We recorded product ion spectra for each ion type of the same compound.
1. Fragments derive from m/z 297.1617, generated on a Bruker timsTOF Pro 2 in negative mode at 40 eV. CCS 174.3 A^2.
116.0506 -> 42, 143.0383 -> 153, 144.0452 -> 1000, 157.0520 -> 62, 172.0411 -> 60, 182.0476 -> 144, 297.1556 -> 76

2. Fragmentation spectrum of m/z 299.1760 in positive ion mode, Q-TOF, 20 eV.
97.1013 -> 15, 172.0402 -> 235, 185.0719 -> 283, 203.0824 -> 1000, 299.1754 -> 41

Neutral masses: 298.1690 from 297.1617 as [M-H]-, 298.1687 from 299.1760 as [M+H]+.
1. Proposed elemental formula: C18H22N2O2
2. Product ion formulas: from the [M-H]- precursor, 182.0476 C11H6N2O-, 172.0411 C10H6NO2-, 144.0452 C9H6NO-, 143.0383 C9H5NO-, 116.0506 C8H6N-
3. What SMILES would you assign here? CN(C(=O)c1cc2ccccc2[nH]c1=O)C1CCCCCC1
